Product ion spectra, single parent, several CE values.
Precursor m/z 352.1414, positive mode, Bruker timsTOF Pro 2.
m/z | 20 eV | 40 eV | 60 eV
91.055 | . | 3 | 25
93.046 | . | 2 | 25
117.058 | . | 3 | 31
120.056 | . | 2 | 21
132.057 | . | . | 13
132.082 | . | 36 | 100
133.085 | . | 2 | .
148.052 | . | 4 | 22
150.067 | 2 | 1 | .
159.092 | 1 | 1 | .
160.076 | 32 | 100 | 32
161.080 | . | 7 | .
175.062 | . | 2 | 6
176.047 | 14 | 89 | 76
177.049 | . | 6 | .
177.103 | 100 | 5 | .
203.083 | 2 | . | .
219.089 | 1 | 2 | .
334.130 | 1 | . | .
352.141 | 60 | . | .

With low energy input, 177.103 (C10H13N2O+) is the prominent product ion; with high energy input, 132.082 (C9H10N+) is.
{"adduct": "[M+H]+", "fragments": "177.103 C10H13N2O+, 176.047 C8H6N3O2+, 160.076 C10H10NO+, 148.052 C7H6N3O+, 132.082 C9H10N+, 132.057 C7H6N3+, 120.056 C6H6N3+, 117.058 C8H7N+", "formula": "C18H17N5O3", "smiles": "Cn1ncc2c(O)c(C(=O)NCCN3C(=O)Cc4ccccc43)cnc21"}
